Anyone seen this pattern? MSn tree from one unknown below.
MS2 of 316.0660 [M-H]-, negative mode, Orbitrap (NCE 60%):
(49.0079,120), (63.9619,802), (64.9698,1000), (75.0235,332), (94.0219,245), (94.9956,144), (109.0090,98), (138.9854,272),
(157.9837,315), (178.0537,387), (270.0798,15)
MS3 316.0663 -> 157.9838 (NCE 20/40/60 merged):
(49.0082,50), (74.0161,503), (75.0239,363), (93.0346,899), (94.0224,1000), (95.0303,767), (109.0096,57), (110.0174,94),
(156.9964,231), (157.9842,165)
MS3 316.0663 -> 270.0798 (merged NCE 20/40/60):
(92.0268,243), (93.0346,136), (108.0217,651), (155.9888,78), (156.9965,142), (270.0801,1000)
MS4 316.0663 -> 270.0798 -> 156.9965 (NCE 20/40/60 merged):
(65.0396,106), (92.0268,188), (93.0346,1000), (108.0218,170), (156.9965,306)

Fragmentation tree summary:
C13H15FNO5S- -(C7H12NO3)-> C6H3FO2S-
C13H15FNO5S- -(CH2S)-> C12H13FNO5-
{"formula": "C13H16FNO5S", "smiles": "COC1CCN(S(=O)(=O)c2ccc(C(=O)O)cc2F)CC1"}
